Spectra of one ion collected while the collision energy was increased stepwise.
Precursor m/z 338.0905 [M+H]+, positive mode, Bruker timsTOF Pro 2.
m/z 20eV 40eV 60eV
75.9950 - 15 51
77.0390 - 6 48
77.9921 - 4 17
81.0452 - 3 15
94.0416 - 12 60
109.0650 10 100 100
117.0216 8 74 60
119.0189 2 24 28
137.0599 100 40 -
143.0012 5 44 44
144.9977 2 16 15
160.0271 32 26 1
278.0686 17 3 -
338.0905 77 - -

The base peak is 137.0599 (C8H9O2+) when the collision energy is low and 109.0650 (C7H9O+) when it is high.
Assign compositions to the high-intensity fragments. 278.0686 C13H13ClN3O2+, 160.0271 C5H7ClN3O+, 143.0012 C5H4ClN2O+, 137.0599 C8H9O2+, 117.0216 C4H6ClN2+, 109.0650 C7H9O+, 81.0452 C4H5N2+, 77.0390 C6H5+. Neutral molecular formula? C15H16ClN3O4. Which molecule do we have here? 3-[(4-chloro-1-methyl-1H-pyrazol-5-yl)formamido]-3-(3-methoxyphenyl)propanoic acid. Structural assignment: COc1cccc(C(CC(=O)O)NC(=O)c2c(Cl)cnn2C)c1.
